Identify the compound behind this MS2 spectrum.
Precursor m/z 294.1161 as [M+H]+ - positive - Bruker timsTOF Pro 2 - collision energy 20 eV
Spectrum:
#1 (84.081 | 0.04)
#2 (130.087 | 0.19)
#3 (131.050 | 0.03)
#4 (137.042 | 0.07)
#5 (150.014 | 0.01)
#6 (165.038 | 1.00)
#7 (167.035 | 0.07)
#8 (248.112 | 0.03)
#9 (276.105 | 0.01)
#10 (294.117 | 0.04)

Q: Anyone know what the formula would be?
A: C15H19NO3S
Q: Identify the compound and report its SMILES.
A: Cc1ccsc1C1CC1C(=O)N1CCCCC1C(=O)O
